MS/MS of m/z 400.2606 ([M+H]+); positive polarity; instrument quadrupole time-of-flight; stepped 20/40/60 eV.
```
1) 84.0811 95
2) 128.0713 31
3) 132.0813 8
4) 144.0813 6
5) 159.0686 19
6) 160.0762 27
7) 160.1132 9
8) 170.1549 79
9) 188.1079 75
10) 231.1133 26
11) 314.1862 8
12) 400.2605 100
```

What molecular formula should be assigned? C23H33N3O3. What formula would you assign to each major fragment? 188.1079 C12H14NO+; 170.1549 C10H20NO+; 160.0762 C10H10NO+; 128.0713 C6H10NO2+; 84.0811 C5H10N+. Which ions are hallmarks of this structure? 84.0811 = tetrahydropyridinium (piperidine type). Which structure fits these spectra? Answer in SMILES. C1(OC2CCCC2)CCN(C(=O)NCCc2c[nH]c3cccc(OCC)c23)CC1.
